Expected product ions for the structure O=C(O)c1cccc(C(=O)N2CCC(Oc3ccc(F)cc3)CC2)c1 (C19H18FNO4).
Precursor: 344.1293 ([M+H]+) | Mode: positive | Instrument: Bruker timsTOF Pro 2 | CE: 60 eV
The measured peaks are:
BEGIN PEAKS
- 65.0386 | 2 = C5H5+
- 93.0337 | 11 = C6H5O+
- 103.0183 | 6 = C7H3O+
- 121.0287 | 100 = C7H5O2+
- 149.0236 | 76 = C8H5O3+
- 178.0499 | 3 = C9H8NO3+
- 190.0509 | 8
- 232.0976 | 3
END PEAKS
CCS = 186.4
